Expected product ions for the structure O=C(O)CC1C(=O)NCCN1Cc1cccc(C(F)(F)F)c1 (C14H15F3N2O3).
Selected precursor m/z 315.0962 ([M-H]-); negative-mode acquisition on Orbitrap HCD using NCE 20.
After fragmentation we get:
111.0557, int 1.00 [C5H7N2O-]
155.0454, int 0.13 [C6H7N2O3-]
159.0419, int 0.18 [C8H6F3-]
271.1053, int 0.03 [C13H14F3N2O-]
297.0846, int 0.04 [C14H12F3N2O2-]
315.0953, int 0.22 [C14H14F3N2O3-]
